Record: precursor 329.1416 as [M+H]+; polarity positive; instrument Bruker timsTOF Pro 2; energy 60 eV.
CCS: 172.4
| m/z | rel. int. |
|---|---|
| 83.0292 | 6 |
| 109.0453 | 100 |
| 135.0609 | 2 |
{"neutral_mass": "328.1336", "formula": "C17H17FN4O2", "fragments": "109.0453 C7H6F+", "smiles": "Cc1nc(Cc2noc(C3(c4ccc(F)cc4)CCCC3)n2)no1", "name": "5-[1-(4-fluorophenyl)cyclopentyl]-3-[(5-methyl-1,2,4-oxadiazol-3-yl)methyl]-1,2,4-oxadiazole"}
